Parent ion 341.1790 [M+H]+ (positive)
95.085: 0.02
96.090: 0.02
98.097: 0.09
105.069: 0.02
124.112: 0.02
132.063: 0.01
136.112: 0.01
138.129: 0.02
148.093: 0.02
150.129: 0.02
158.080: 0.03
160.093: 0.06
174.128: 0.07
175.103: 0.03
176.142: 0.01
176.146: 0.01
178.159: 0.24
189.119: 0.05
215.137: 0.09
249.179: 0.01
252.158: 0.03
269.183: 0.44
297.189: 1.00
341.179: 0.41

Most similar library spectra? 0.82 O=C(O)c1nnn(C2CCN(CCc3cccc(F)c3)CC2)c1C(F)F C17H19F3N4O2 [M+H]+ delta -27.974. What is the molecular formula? C16H22F2N4O2. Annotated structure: O=C(O)c1nnn(C2CCN(CC3CC=CCC3)CC2)c1C(F)F. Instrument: Bruker timsTOF Pro 2. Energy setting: 20 eV. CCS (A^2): 179.8.
